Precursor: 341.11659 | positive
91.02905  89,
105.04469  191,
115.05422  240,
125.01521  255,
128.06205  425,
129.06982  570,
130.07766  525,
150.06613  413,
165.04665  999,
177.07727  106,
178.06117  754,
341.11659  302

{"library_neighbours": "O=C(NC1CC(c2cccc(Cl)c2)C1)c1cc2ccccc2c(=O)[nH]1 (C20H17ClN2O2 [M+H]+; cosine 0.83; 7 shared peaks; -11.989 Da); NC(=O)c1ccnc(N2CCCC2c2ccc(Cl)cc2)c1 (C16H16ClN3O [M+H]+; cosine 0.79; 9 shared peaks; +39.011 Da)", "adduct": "[M+H]+", "candidate_formulas": "C18H17ClN4O (+0.7 ppm), C13H22FO7P (+1.8 ppm), C16H13FN6O2 (+2.7 ppm), C8H17F5N6OS (-3.4 ppm), C7H20Cl2F2N8O (-3.5 ppm); 42 CHNOPSFCl formulas within 5 ppm", "formula": "C18H17ClN4O", "diagnostic_ions": "125.01521 = chlorobenzyl", "groups": "amide; benzene ring; pyridine; imidazole; aryl chloride", "smiles": "Cc1nc2nccc(C(=O)NC3CC(c4ccc(Cl)cc4)C3)c2[nH]1", "instrument": "Orbitrap ID-X, MSn scans merged into one pseudo-MS2", "collision_energy": "merged NCE 20/30/40/60"}
